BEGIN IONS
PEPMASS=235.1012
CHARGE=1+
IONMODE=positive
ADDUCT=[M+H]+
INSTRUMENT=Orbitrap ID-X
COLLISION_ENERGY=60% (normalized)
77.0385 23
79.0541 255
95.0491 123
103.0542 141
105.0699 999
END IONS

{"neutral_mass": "234.0939", "precursor_ion": "C11H15N4S+", "fragments": "105.0699 C8H9+, 103.0542 C8H7+, 79.0541 C6H7+", "diagnostic_ions": "77.0385 = phenyl", "formula": "C11H14N4S", "rdbe": "7", "groups": "aniline nitrogen; thioether; benzene ring", "smiles": "CSc1n[nH]c(NCc2cccc(C)c2)n1"}
